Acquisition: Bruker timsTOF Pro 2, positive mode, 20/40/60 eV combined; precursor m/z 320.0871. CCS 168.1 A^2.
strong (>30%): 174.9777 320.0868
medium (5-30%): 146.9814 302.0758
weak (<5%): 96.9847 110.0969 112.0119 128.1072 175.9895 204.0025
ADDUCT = [M+H]+
FORMULA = C14H16ClF2NO3
SMILES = O=C(c1cc(F)c(Cl)cc1F)N1CC(CO)C(CCO)C1
